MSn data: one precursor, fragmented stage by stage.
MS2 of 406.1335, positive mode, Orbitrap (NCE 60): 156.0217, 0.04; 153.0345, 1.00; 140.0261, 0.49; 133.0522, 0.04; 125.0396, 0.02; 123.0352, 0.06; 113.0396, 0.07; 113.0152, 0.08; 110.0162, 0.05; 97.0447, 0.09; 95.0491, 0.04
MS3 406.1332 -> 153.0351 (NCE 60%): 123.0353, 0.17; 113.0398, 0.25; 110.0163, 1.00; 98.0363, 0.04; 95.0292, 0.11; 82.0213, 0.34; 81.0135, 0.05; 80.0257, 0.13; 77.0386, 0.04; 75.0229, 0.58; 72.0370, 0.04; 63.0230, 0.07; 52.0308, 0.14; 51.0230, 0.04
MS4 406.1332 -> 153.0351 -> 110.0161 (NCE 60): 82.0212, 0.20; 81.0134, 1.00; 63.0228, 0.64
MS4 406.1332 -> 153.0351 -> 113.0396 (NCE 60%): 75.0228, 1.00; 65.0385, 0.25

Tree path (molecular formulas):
C20H22ClFN3O3+ -(C12H16ClN3O)-> C8H6FO2+ -(C2H3O)-> C6H3FO+
C20H22ClFN3O3+ -(C12H16ClN3O)-> C8H6FO2+ -(C2O)-> C6H6FO+
Adduct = [M+H]+
Formula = C20H21ClFN3O3
Smiles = Fc1ccc(OC)c(C(=O)N2CCN(C(C(N)=O)c3ccc(Cl)cc3)CC2)c1
Name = 2-(4-chlorophenyl)-2-[4-(5-fluoro-2-methoxybenzoyl)piperazin-1-yl]acetamide
